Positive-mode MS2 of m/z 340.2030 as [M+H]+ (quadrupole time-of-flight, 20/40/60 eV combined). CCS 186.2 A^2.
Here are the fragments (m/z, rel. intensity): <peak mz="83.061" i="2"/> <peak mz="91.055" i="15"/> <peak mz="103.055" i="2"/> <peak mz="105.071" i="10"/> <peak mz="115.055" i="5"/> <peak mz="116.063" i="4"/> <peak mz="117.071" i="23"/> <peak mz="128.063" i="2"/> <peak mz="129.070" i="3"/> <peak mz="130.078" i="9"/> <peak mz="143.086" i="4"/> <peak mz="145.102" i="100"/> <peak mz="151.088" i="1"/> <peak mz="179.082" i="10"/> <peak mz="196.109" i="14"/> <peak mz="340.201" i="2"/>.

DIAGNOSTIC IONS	91.055 = benzyl/tropylium
FORMULA	C20H25N3O2
RDBE	10
SMILES	C1CCCc2ccccc2C1NC(=O)CCCc1nc(C2CC2)no1
NAME	4-(3-cyclopropyl-1,2,4-oxadiazol-5-yl)-N-{6,7,8,9-tetrahydro-5H-benzo[7]annulen-5-yl}butanamide
